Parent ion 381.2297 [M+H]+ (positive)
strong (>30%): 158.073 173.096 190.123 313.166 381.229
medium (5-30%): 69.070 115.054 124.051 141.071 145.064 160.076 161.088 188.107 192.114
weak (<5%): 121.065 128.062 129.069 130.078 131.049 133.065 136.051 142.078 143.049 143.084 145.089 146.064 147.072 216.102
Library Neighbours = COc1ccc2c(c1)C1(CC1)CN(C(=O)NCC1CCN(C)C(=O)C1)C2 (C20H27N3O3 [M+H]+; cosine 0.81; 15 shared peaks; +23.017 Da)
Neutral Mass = 380.2212
Candidate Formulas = C22H28N4O2 (+3.1 ppm), C14H29F5N4O2 (+3.6 ppm), C11H28N10O5 (-5.2 ppm), C15H33N4O5P (+9.4 ppm); 41 CHNOPSFCl formulas within 10 ppm
Formula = C22H28N4O2
Fragments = 313.166 C17H21N4O2+, 190.123 C12H16NO+, 173.096 C12H13O+
Smiles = COc1ccc2c(c1)C1(CC1)CN(C(=O)Nc1cc(C)n(C(C)C3CC3)n1)C2
Instrument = Bruker timsTOF Pro 2
Collision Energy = 20/40/60 eV combined
Ccs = 203.6
